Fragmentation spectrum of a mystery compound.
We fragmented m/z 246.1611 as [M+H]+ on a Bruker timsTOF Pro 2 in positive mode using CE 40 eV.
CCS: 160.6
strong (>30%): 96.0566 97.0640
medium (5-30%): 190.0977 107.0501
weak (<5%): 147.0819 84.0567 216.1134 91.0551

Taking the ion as [M+H]+, the neutral mass is 246.1611 - 1.0073 = 245.1538 Da.
10 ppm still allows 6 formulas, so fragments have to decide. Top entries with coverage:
C11H20FN3O2 -0.5 ppm, 95%
C12H24NO2P -2.6 ppm, 94%
C13H24ClNO -3.3 ppm, 94%
C14H19N3O +4.1 ppm, 100%
Preferred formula C14H19N3O -- +4.1 ppm, RDBE 7, strongest fragment support.
Fragment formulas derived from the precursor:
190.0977 C10H12N3O+, loss of butene (C4H8)
107.0501 C7H7O+, loss of C7H13N3
96.0566 C4H6N3+, loss of C10H14O
Substructure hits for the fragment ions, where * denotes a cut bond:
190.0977 *c1ccccc1OCc1ncnn1C
107.0501 *COc1ccccc1*
96.0566 *Cc1ncnn1C
Matched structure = 5-[(2-tert-butylphenoxy)methyl]-1-methyl-1H-1,2,4-triazole, C14H19N3O, Cn1ncnc1COc1ccccc1C(C)(C)C
